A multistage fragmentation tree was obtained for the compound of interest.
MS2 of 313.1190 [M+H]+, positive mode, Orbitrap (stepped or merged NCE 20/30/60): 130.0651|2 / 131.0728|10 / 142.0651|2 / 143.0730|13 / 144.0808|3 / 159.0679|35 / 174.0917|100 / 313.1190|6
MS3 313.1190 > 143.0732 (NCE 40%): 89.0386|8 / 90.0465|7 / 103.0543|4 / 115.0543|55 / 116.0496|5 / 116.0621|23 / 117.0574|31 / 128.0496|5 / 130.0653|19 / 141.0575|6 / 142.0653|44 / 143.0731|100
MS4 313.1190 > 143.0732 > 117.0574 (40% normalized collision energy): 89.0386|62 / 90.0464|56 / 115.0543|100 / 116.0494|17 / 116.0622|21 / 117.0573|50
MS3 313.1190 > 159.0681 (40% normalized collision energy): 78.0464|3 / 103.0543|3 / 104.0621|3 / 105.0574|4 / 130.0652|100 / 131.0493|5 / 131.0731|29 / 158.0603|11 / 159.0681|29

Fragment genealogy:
C17H17N2O4+ -(C7H8NO4)-> C10H9N+ -(C2H2)-> C8H7N+
C17H17N2O4+ -(C7H8NO3)-> C10H9NO+
FORMULA: C17H16N2O4
SMILES: COc1ccc2[nH]cc(CCNC(=O)c3cc(=O)cco3)c2c1
NAME: Piromelatine
